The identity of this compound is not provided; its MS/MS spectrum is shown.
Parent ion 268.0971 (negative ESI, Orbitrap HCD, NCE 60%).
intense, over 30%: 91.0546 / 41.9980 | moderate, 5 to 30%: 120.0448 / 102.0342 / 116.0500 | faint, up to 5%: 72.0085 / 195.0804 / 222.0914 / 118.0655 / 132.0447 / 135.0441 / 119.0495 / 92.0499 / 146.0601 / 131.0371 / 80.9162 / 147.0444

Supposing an [M-H]- ion, M works out to 268.0971 + 1.0073 = 269.1044 Da.
Considering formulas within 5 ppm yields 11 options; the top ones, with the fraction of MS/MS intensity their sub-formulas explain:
C11H16ClN5O +0.1 ppm, 94%
C10H16N5O2P +0.8 ppm, 98%
C9H12FN7O2 +2.7 ppm, 98%
C16H15NO3 -3.0 ppm, 99%
C7H17FN5O3P -3.4 ppm, 89%
Rather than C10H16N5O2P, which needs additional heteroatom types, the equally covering C16H15NO3 is selected (-3.0 ppm, RDBE 10).
Can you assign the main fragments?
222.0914 C15H12NO-, loss of formic acid (or H2O + CO) (CH2O2)
120.0448 C7H6NO-, loss of C9H8O2
116.0500 C8H6N-, loss of C8H8O3
102.0342 C7H4N-, loss of C9H10O3
91.0546 C7H7-, loss of C9H7NO3
72.0085 C2H2NO2-, loss of C14H12O
41.9980 CNO-, loss of C15H14O2; cyanate
Everything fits N-Benzoyl-l-phenylalanine, C16H15NO3, SMILES O=C(NC(Cc1ccccc1)C(=O)O)c1ccccc1.
No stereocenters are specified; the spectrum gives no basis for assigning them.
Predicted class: Organic acids and derivatives > Carboxylic acids and derivatives
